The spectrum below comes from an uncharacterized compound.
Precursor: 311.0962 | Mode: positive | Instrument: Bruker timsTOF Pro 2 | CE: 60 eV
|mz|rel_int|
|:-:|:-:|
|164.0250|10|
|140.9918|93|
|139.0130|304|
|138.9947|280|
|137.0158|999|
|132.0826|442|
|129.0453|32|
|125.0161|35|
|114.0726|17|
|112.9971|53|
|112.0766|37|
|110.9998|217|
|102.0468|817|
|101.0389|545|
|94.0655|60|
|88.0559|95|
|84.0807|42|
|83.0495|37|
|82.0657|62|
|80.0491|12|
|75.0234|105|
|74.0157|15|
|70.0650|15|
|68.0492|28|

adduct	[M+H]+
formula	C15H16ClFN2O2
smiles	OCC1CC(F)CN1Cc1ncc(-c2cccc(Cl)c2)o1
